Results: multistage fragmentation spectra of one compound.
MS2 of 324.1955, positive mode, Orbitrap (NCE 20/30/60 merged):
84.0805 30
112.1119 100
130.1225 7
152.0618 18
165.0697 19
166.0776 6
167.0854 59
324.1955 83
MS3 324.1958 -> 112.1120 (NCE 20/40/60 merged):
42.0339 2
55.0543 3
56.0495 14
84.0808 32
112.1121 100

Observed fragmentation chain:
C21H26NO2+ -(C14H12O2)-> C7H14N+
Determine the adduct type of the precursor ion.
[M+H]+
What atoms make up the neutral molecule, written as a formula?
C21H25NO2
Which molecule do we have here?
piperidolate
Report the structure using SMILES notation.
N1(CC)CCCC(OC(=O)C(c2ccccc2)c2ccccc2)C1
